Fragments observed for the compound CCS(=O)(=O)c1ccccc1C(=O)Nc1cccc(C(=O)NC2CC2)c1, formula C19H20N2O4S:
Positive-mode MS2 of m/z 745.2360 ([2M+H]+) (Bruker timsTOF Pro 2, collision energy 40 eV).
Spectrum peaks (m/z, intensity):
S (>30%): 197.0272 [C9H9O3S+], 316.0649 [C16H14NO4S+]. M (5-30%): 168.9959 [C7H5O3S+].
